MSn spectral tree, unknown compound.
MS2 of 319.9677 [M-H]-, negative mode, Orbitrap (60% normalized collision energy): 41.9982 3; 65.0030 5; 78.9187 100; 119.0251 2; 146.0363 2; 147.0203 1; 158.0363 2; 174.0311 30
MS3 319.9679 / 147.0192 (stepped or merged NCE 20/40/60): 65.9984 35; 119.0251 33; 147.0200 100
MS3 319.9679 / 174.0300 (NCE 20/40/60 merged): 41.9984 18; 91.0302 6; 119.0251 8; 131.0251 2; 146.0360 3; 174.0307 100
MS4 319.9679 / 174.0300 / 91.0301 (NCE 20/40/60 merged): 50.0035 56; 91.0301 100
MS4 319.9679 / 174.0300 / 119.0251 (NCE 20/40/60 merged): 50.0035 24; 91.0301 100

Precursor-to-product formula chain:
C12H7BrN3O3-, minus C4H3BrO gives C8H4N3O2-, minus C2HNO gives C6H3N2O-
- Identify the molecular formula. C12H8BrN3O3
- Structure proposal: O=C(Nc1ccc2[nH]c(=O)[nH]c2c1)c1ccc(Br)o1
